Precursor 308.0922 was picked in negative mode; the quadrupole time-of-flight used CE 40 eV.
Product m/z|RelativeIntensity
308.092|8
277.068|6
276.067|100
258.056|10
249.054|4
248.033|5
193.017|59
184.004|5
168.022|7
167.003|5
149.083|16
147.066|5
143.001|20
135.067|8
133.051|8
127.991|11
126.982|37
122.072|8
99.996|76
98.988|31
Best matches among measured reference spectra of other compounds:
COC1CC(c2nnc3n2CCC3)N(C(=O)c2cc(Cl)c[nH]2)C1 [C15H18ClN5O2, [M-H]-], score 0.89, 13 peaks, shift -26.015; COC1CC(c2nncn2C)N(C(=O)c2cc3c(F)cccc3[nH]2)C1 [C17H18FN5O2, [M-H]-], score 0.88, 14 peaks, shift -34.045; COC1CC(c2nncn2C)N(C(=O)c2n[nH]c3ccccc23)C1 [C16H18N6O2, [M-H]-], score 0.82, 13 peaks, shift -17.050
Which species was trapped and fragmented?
[M-H]-
What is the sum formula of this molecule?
C13H16ClN5O2
Label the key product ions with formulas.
276.067 C12H11ClN5O-; 193.017 C9H6ClN2O-; 143.001 C5H4ClN2O-; 99.996 C4H3ClN-; 98.988 C4H2ClN-
Losses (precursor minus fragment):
CH4O (methanol) to 276.067
Annotation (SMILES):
COC1CC(c2nncn2C)N(C(=O)c2cc(Cl)c[nH]2)C1
